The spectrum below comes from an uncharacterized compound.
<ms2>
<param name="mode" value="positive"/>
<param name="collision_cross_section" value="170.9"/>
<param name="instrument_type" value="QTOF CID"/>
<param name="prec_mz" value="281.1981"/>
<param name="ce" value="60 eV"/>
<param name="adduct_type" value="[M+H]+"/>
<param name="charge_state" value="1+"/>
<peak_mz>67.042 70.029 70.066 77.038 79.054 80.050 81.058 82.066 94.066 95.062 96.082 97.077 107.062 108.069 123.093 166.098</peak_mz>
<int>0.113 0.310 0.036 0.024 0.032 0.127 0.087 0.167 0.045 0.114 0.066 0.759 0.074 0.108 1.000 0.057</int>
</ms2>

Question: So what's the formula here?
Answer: C14H24N4O2
Question: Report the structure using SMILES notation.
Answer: CC(NC(=O)N1CCCOC(C)C1)c1cnn(C)c1C
